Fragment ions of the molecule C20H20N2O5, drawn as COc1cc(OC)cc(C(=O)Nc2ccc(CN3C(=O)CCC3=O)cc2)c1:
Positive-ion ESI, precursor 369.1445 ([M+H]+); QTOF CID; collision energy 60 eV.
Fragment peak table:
large [>30%] | 77.039 [C6H5+]; 122.037 [C7H6O2+]; 137.061 [C8H9O2+]; 165.056 [C9H9O3+]
medium [5-30%] | 79.055 [C6H7+]; 92.026 [C6H4O+]; 94.042 [C6H6O+]; 107.014; 107.050 [C7H7O+]; 109.066 [C7H9O+]
small [<5%] | 79.019; 93.034 [C6H5O+]
CCS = 199.5
